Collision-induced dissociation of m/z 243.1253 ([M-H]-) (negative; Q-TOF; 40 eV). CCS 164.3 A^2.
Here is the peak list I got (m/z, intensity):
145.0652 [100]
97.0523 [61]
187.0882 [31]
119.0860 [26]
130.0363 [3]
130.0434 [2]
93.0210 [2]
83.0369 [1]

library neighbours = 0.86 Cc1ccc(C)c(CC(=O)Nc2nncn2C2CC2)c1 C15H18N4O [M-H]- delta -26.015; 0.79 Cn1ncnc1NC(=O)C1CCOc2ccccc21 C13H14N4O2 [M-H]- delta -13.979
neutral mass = 244.1324
formula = C13H16N4O
fragments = 145.0652 C10H9O-; 119.0860 C9H11-; 97.0523 C3H5N4-
smiles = Cn1cnnc1NC(=O)Cc1cc(C)cc(C)c1
